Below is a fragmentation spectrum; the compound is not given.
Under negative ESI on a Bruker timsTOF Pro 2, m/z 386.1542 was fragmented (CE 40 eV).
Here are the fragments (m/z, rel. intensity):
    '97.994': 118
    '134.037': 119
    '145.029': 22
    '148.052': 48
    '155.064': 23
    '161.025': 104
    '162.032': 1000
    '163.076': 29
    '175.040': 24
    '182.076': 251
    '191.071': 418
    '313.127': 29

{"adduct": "[M-H]-", "fragments": "191.071 C11H11O3-, 182.076 C8H12N3S-, 97.994 C3H2N2S-", "formula": "C20H25N3O3S", "rdbe": "10", "smiles": "CCOc1ccc2c(c1)CC(C(=O)Nc1ncc(C3CCNCC3)s1)CO2"}
